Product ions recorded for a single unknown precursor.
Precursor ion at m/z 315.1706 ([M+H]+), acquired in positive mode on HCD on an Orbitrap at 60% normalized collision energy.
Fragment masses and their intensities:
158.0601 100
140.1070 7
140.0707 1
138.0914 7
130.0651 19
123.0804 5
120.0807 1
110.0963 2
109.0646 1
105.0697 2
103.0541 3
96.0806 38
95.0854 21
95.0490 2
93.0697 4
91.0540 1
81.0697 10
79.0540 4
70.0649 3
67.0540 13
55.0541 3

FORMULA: C18H22N2O3
GROUPS: carboxylic acid; amide; benzene ring; indole; piperidine
SMILES: Cc1[nH]c2ccccc2c1C(=O)N1CCCC(CCC(=O)O)C1
